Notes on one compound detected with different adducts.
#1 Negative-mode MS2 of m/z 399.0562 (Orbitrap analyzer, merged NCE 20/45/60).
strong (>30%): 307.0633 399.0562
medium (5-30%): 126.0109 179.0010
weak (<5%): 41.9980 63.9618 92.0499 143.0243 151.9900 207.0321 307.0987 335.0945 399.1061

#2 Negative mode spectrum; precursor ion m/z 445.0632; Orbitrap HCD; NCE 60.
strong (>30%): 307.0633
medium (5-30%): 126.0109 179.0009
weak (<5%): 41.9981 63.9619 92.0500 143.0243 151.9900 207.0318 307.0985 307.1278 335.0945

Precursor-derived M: 400.0635 from 399.0562 as [M-H]-, 400.0650 from 445.0632 as [M+HCOO]-.
Question: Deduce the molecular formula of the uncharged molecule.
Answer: C20H17ClN2O3S
Question: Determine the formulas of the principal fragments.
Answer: from the [M+HCOO]- precursor, 307.0633 C18H12ClN2O-; 179.0009 C8H4ClN2O-; 63.9619 O2S-
Question: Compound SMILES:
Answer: O=C(Nc1ccc(Cl)c(N2CCCS2(=O)=O)c1)c1cccc2ccccc12
